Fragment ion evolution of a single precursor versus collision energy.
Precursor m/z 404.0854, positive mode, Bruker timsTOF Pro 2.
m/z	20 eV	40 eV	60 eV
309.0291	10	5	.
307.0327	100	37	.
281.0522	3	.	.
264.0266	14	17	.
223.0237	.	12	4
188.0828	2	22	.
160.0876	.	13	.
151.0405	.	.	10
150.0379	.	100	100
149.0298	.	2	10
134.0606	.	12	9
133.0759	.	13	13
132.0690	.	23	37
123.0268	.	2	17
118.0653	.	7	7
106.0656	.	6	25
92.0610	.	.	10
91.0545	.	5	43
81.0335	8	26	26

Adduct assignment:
[M+H]+
Note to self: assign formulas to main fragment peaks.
307.0327 C12H11N4O2S2+; 264.0266 C11H10N3OS2+; 106.0656 C7H8N+; 91.0545 C7H7+; 81.0335 C5H5O+
Determine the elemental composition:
C17H17N5O3S2
Please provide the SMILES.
Cc1ccc(Nc2nnc(SCC(=O)NC(=O)NCc3ccco3)s2)cc1
